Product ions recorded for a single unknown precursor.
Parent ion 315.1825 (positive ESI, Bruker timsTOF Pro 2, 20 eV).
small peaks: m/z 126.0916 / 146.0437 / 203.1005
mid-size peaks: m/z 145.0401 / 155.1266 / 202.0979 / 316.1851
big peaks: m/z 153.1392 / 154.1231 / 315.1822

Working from [M+H]+: M = 315.1825 - 1.0073 = 314.1752 Da.
28 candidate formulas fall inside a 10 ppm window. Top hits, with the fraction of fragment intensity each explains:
C15H27N2O3P -2.2 ppm, 74%
C17H22N4O2 +3.0 ppm, 86%
C12H23ClN8 +5.7 ppm, 86%
C12H20F2N8 -8.5 ppm, 76%
Tie-break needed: C17H22N4O2 = C12H23ClN8 on fragment coverage. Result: C17H22N4O2 (+3.0 ppm, RDBE 9).
Key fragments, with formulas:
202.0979 C11H12N3O+, loss of C6H11NO
154.1231 C9H16NO+, loss of C8H7N3O
153.1392 C9H17N2+, loss of C8H6N2O2
145.0401 C8H5N2O+, loss of C9H18N2O
Structural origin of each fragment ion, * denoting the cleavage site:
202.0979 *CCCNC(=O)c1cccc2[nH]ncc12
154.1231 *CCCN1CCCCCC1=O
145.0401 *C(=O)c1cccc2[nH]ncc12
Solution: N-[3-(2-oxoazepan-1-yl)propyl]-1H-indazole-4-carboxamide (C17H22N4O2), SMILES C(CNC(=O)c1cccc2[nH]ncc12)CN1CCCCCC1=O.
